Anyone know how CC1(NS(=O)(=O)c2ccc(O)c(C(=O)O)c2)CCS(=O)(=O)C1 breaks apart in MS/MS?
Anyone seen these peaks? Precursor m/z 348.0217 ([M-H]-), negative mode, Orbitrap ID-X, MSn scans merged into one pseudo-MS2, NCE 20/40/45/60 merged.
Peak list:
93.0344: 100, 348.0211: 54, 108.0215: 14, 63.9621: 10, 65.0396: 9, 77.9650: 9, 78.9855: 7, 304.0314: 7, 77.9778: 6, 79.9569: 6, 92.0266: 5, 119.0043: 3
